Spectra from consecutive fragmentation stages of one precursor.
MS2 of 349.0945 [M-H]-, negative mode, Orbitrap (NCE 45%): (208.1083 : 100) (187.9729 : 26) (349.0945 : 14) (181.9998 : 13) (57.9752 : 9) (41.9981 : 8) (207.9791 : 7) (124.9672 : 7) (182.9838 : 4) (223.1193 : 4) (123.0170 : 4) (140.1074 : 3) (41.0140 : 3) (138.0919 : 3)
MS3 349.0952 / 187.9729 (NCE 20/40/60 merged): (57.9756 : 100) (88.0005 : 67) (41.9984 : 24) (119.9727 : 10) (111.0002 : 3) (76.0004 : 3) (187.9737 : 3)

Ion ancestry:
C13H16F3N4O2S-, minus C8H16FNO gives C5F2N3OS-
Candidate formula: C13H17F3N4O2S
Top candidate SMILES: O=C(Nc1nnc(CC(F)(F)F)s1)N1CCCC1C1CCCO1
